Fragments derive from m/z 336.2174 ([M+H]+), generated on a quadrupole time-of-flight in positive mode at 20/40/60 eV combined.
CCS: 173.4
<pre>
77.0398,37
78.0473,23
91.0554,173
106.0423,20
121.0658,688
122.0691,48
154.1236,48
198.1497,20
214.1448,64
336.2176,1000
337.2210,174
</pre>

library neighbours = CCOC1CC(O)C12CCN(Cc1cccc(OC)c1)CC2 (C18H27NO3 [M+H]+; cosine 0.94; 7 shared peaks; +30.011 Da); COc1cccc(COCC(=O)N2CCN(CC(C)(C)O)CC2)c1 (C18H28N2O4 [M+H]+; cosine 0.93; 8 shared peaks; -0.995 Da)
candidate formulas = C19H29NO4 (+1.4 ppm), C12H26F5N5 (-2.1 ppm), C20H25N5 (-2.6 ppm), C17H28F3NO2 (+8.7 ppm); 17 CHNOPSFCl formulas within 10 ppm
formula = C19H29NO4
fragments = 214.1448 C11H20NO3+; 121.0658 C8H9O+; 91.0554 C7H7+
diagnostic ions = 91.0554 = benzyl/tropylium; 77.0398 = phenyl
rdbe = 6
smiles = COc1cccc(COCC(O)CN2CCOC3CCCCC32)c1
name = 1-[(3-methoxyphenyl)methoxy]-3-(octahydro-2H-1,4-benzoxazin-4-yl)propan-2-ol
